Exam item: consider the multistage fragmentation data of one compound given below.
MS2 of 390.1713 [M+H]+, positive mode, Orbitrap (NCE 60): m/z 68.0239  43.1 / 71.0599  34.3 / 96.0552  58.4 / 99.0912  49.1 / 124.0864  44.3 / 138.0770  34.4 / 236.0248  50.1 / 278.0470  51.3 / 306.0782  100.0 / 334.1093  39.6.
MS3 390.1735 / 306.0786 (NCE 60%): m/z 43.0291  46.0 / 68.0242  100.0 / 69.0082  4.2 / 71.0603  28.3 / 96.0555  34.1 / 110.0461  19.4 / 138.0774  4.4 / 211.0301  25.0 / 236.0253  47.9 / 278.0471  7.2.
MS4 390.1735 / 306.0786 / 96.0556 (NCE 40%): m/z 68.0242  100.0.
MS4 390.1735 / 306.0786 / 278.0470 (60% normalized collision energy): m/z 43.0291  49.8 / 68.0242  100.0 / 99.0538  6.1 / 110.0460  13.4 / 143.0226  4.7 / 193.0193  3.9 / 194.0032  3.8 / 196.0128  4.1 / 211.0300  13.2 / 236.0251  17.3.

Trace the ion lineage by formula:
C14H22F6N5O+, minus C6H12 gives C8H10F6N5O+, minus C2H4 gives C6H6F6N5O+
What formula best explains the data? C14H21F6N5O. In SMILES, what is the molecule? CCC(C)Nc1nc(OC(C(F)(F)F)C(F)(F)F)nc(N(CC)CC)n1.
